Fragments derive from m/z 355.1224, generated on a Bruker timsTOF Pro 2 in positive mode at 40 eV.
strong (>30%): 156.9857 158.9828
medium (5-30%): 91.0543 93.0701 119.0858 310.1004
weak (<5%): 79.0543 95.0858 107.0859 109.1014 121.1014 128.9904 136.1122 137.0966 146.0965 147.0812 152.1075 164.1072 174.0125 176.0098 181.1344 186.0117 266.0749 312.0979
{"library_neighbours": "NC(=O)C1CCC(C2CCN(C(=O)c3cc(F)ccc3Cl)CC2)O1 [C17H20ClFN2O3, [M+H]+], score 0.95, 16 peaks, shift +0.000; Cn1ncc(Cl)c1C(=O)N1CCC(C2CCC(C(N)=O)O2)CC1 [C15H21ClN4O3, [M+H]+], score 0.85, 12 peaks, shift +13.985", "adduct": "[M+H]+", "formula": "C17H20ClFN2O3", "fragments": "310.1004 C16H18ClFNO2+, 156.9857 C7H3ClFO+, 119.0858 C9H11+, 93.0701 C7H9+, 91.0543 C7H7+", "smiles": "NC(=O)C1CCC(C2CCN(C(=O)c3c(F)cccc3Cl)CC2)O1"}
